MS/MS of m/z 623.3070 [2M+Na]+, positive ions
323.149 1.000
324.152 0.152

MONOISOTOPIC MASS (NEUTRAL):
300.1586
Neutral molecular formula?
C16H20N4O2
Instrument:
Bruker timsTOF Pro 2
Which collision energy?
40 eV
CCS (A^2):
246.1
